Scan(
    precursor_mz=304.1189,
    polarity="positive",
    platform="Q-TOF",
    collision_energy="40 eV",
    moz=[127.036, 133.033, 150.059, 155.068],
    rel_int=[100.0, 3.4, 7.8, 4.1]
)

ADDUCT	[M+H]+
NEUTRAL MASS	303.1105
FRAGMENTS	155.068 C9H9F2+; 150.059 C5H12NO2S+; 127.036 C7H5F2+
FORMULA	C14H19F2NO2S
RDBE	5
SMILES	CCC(NCC1CCCS1(=O)=O)c1ccc(F)cc1F
